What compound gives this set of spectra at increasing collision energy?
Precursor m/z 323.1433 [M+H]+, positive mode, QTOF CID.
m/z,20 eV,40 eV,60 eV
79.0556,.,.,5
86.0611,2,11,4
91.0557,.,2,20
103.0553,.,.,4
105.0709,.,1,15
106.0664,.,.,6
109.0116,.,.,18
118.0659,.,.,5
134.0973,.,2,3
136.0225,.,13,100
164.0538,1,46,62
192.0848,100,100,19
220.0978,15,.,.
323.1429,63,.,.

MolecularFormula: C16H22N2O3S. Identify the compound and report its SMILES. CCNC(=O)COC(=O)C(c1ccccc1)N1CCSCC1.
